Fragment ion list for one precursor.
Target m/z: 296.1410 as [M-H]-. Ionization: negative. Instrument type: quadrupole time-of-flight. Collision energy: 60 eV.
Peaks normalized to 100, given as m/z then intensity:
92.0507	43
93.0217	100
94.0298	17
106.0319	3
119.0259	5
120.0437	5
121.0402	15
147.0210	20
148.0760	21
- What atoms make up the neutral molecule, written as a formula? C17H19N3O2
- Report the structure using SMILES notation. Cc1cncc(C(=O)NCc2ccnc(OC3CCC3)c2)c1
